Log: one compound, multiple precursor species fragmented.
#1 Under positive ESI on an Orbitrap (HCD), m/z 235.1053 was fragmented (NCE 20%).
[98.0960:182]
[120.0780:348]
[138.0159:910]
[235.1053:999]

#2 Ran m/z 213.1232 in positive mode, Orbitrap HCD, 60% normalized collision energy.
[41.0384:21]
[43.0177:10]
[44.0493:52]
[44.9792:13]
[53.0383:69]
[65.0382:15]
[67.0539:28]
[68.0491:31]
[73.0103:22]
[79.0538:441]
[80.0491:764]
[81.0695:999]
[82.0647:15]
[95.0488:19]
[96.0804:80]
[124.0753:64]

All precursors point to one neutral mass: 212.1161 from 235.1053 as [M+Na]+, 212.1159 from 213.1232 as [M+H]+.
1. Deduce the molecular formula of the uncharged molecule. C10H16N2O3
2. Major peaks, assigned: from the [M+Na]+ precursor, 138.0159 C4H5NNaO3+; 120.0780 C6H11NNa+; 98.0960 C6H12N+
3. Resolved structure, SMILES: CC(NC(=O)N1CC2CCC1C2)C(=O)O
